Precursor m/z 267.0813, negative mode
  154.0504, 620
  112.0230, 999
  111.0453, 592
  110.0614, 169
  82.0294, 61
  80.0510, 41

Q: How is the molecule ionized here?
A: [M-H]-
Q: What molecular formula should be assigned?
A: C12H16N2O3S
Q: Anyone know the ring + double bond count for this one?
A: 6
Q: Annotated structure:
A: CCc1ncc(C(=O)NC2CCC(C(=O)O)C2)s1
Q: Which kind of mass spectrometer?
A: Bruker timsTOF Pro 2
Q: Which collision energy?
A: 40 eV
Q: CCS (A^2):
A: 166.1
